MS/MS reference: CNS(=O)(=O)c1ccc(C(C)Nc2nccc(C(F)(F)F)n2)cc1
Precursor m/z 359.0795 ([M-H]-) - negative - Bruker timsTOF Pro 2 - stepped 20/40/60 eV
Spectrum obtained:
M/Z	Relative	Annotation
92.0259	0.081	C4H2N3-
93.9971	0.036	CH4NO2S-
118.0304	0.032
132.0819	0.055
162.0288	0.334	C5H3F3N3-
196.0442	0.070	C9H10NO2S-
266.0552	0.493
344.0568	0.092	C13H11F3N4O2S-
359.0803	1.000	C14H14F3N4O2S-
